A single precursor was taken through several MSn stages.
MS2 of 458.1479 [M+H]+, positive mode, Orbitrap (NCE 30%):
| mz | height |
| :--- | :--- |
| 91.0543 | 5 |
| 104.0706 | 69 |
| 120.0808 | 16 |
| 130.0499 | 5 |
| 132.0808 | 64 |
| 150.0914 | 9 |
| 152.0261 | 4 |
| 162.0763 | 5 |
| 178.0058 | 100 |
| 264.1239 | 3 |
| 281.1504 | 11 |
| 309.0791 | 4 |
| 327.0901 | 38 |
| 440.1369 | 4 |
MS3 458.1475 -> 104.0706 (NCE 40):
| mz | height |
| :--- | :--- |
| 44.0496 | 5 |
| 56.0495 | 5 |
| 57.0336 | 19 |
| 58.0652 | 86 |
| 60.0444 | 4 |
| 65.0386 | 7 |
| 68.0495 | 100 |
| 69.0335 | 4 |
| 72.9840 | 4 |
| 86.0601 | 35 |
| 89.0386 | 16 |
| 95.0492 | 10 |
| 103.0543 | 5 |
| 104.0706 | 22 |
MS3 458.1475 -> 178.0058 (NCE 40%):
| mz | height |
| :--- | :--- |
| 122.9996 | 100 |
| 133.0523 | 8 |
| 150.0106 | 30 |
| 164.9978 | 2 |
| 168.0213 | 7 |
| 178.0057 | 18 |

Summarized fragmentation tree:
C23H25ClN3O5+ -(C19H15ClN2O3)-> C4H10NO2+
C23H25ClN3O5+ -(C14H20N2O4)-> C9H5ClNO+
Q: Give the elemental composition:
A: C23H24ClN3O5
Q: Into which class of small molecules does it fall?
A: Organoheterocyclic compounds > Indoles and derivatives > Indolecarboxylic acids and derivatives
Q: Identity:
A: Ingliforib
Q: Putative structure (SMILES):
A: O=C(NC(Cc1ccccc1)C(O)C(=O)N1CC(O)C(O)C1)c1cc2cc(Cl)ccc2[nH]1
